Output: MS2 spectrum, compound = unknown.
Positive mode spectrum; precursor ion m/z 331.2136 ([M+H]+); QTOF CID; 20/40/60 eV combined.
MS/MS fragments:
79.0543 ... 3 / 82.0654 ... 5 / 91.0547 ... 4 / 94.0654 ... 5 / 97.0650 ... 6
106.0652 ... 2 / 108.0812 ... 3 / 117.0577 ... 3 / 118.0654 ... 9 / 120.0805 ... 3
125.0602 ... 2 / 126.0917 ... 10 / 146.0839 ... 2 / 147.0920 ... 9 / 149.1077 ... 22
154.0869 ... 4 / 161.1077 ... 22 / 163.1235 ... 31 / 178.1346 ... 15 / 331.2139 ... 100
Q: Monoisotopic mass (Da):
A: 330.2056
Q: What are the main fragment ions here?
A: 178.1346 C10H16N3+; 163.1235 C10H15N2+; 161.1077 C10H13N2+; 149.1077 C9H13N2+; 147.0920 C9H11N2+; 126.0917 C7H12NO+; 118.0654 C8H8N+; 97.0650 C6H9O+
Q: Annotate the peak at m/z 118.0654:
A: C8H8N+
Q: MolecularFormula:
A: C18H26N4O2
Q: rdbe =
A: 8
Q: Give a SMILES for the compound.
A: CN(C)c1nccc2c1CN(C(=O)C13CNCC1CCOC3)CC2
